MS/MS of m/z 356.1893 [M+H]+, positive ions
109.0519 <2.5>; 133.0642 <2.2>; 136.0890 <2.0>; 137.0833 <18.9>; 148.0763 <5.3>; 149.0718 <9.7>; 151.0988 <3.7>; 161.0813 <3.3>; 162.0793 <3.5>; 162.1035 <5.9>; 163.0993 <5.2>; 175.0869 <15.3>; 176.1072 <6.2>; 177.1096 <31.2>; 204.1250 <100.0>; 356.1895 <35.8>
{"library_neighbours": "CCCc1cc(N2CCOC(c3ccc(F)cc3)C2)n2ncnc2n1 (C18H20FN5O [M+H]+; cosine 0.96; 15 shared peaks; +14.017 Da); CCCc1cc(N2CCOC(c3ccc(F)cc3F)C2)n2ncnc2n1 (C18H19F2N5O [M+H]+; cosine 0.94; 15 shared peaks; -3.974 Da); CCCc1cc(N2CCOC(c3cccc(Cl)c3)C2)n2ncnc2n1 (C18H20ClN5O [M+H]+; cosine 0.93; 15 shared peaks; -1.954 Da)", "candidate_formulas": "C21H26ClN3 (+1.4 ppm), C19H22FN5O (+3.3 ppm), C17H32Cl2FNO (-7.0 ppm), C15H33NO4S2 (-8.7 ppm); 39 CHNOPSFCl formulas within 10 ppm", "formula": "C19H22FN5O", "fragments": "176.1072 C11H14NO+, 161.0813 C8H9N4+, 148.0763 C9H10NO+", "smiles": "CCCc1cc(N2CCOC(c3ccc(F)c(C)c3)C2)n2ncnc2n1", "instrument": "Bruker timsTOF Pro 2", "collision_energy": "40 eV", "ccs": "190.8"}
